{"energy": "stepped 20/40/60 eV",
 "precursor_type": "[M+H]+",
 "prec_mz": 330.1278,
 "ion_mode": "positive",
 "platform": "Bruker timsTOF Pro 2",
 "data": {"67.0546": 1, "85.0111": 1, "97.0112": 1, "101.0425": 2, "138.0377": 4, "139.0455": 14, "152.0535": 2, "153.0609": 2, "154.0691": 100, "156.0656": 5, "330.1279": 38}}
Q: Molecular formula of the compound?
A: C17H19N3O2S
Q: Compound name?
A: 2-(4-cyanophenoxy)-N-[2-(4-ethyl-5-methyl-1,3-thiazol-2-yl)ethyl]acetamide
Q: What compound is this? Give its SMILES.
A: CCc1nc(CCNC(=O)COc2ccc(C#N)cc2)sc1C
